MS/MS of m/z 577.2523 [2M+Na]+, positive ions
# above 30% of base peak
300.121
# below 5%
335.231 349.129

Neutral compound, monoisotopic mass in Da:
277.1314
What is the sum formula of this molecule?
C15H19NO4
Instrument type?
Bruker timsTOF Pro 2
CE:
20/40/60 eV combined
CCS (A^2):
245.6
